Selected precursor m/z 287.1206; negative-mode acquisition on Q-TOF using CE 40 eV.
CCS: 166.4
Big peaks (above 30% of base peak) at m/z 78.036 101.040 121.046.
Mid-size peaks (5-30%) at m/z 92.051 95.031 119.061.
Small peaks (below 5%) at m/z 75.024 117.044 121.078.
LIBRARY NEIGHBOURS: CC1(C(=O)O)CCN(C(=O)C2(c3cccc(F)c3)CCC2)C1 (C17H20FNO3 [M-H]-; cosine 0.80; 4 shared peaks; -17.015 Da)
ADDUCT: [M-H]-
NEUTRAL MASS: 288.1274
CANDIDATE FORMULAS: C17H21O2P (-0.1 ppm), C7H19F2N6O2P (+1.2 ppm), C16H17FN2O2 (+1.6 ppm), C8H22ClFN6S (-7.1 ppm), C11H20N4O3S (+7.9 ppm); 26 CHNOPSFCl formulas within 10 ppm
FORMULA: C16H17FN2O2
GROUPS: carboxylic acid; tertiary amine; benzene ring; pyridine; aryl fluoride
SMILES: CN(CCc1ccc(F)cc1)Cc1ncccc1C(=O)O
NAME: 2-({[2-(4-fluorophenyl)ethyl](methyl)amino}methyl)pyridine-3-carboxylic acid
